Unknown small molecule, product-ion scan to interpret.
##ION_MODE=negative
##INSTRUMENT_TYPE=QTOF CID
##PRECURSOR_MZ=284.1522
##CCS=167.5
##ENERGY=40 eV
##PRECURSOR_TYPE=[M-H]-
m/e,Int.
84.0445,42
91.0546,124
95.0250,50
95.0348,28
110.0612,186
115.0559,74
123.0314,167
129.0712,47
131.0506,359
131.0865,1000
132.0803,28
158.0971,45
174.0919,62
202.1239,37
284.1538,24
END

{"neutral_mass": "285.1590", "precursor_ion": "C15H18N5O-", "fragments": "174.0919 C11H12NO-; 131.0865 C10H11-; 131.0506 C9H7O-; 129.0712 C10H9-; 123.0314 C4H3N4O-; 115.0559 C9H7-; 110.0612 C6H8NO-; 91.0546 C7H7-", "formula": "C15H19N5O", "rdbe": "9", "groups": "amide; benzene ring; pyrrolidine", "smiles": "C(Cc1nn[nH]n1)C(=O)N1CCCC1c1ccccc1C", "name": "1-[2-(2-methylphenyl)pyrrolidin-1-yl]-3-(2H-1,2,3,4-tetrazol-5-yl)propan-1-one"}
